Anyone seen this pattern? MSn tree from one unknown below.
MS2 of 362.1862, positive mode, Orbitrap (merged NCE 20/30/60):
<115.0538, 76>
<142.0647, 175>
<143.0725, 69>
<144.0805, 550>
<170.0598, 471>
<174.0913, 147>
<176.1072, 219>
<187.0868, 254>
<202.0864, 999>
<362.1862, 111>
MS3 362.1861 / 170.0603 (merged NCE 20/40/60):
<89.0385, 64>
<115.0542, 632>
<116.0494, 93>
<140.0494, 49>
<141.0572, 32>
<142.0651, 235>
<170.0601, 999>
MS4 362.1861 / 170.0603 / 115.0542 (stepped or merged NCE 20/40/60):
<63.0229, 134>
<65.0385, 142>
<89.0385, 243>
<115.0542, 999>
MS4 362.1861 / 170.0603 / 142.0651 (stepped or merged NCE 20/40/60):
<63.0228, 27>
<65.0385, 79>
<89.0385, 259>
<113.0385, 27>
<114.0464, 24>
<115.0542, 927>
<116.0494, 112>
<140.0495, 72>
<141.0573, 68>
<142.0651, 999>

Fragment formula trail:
C22H24N3O2+, minus C11H16N2O gives C11H8NO+, minus C2HNO gives C9H7+
C22H24N3O2+, minus C11H16N2O gives C11H8NO+, minus CO gives C10H8N+
ADDUCT	[M+H]+
FORMULA	C22H23N3O2
CLASS	Organoheterocyclic compounds > Indoles and derivatives > Indolecarboxylic acids and derivatives
SMILES	COCCn1c(C(=O)NCCc2c[nH]c3ccccc23)cc2ccccc21
NAME	N-[2-(1H-indol-3-yl)ethyl]-1-(2-methoxyethyl)-1H-indole-2-carboxamide
